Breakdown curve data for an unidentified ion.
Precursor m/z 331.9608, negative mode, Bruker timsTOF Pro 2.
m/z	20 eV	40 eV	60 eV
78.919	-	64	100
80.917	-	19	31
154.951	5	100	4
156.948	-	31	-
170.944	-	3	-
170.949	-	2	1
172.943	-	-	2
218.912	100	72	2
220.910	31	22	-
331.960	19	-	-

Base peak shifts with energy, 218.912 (C6H4BrO2S-) first, then 78.919 (Br-) at the top of the ramp.
{"adduct": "[M-H]-", "fragments": "218.912 C6H4BrO2S-, 154.951 C6H4Br-, 78.919 Br-", "formula": "C11H12BrNO4S", "smiles": "O=C(O)C1CCCN1S(=O)(=O)c1ccc(Br)cc1"}
